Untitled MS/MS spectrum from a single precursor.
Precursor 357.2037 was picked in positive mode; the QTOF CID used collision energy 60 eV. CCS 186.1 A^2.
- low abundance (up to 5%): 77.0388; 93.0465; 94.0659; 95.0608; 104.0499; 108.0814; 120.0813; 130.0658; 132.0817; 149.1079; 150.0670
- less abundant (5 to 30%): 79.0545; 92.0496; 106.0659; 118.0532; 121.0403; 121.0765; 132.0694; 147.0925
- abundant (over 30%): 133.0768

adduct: [M+H]+
formula: C18H24N6O2
smiles: CCN1C(=O)CCC(CNC(=O)c2ccc(C)nn2)C1c1cnn(C)c1
name: N-{[(2S,3R)-1-ethyl-2-(1-methyl-1H-pyrazol-4-yl)-6-oxopiperidin-3-yl]methyl}-6-methylpyridazine-3-carboxamide
